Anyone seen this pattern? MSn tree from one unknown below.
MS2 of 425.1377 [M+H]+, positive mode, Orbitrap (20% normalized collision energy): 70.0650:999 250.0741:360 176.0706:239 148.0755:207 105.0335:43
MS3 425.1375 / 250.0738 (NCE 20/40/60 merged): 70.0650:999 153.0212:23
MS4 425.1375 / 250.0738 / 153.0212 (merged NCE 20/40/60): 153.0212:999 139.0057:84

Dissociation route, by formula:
C22H22ClN4O3+, minus C10H9NO2 gives C12H13ClN3O+, minus C5H7NO gives C7H6ClN2+
1. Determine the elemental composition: C22H21ClN4O3
2. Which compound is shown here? N-(1-{2-[3-(3-CHLOROPHENYL)-1,2,4-OXADIAZOL-5-YL]PYRROLIDIN-1-YL}-1-OXOPROPAN-2-YL)BENZAMIDE
3. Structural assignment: CC(NC(=O)c1ccccc1)C(=O)N1CCCC1c1nc(-c2cccc(Cl)c2)no1
